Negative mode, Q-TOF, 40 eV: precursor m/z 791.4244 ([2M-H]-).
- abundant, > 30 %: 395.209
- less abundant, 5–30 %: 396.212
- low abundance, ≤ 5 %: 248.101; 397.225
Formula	C22H28N4O3
